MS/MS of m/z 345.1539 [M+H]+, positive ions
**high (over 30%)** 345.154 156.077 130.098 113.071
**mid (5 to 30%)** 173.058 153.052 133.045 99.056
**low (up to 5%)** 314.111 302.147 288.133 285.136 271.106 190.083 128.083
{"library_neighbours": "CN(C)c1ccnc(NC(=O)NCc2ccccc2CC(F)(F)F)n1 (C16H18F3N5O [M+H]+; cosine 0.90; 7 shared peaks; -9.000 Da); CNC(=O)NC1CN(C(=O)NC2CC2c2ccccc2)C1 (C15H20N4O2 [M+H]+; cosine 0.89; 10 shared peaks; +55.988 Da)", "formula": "C15H19F3N4O2", "precursor_ion": "C15H20F3N4O2+", "fragments": "156.077 C6H10N3O2+, 130.098 C5H12N3O+, 113.071 C5H9N2O+", "smiles": "C1C(NC(=O)NC)CN1C(=O)NCCc1ccc(C(F)(F)F)cc1", "instrument": "Bruker timsTOF Pro 2", "collision_energy": "stepped 20/40/60 eV", "ccs": "170.0"}
